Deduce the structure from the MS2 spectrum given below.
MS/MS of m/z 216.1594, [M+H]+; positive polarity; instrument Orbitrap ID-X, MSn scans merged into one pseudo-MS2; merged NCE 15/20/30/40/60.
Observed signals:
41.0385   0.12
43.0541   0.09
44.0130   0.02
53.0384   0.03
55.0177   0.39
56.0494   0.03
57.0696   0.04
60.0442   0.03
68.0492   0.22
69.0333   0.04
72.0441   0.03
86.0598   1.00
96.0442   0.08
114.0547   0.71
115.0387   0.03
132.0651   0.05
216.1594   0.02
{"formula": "C11H21NO3", "name": "Hexaminolevulinate", "smiles": "CCCCCCOC(=O)CCC(=O)CN"}
